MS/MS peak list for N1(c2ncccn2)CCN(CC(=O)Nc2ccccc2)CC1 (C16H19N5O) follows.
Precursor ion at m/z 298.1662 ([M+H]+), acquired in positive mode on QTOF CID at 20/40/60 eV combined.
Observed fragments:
79.0295 7
96.0564 5
120.0562 5
122.0719 50
148.0877 60
162.0908 6
177.1146 100
298.1668 51
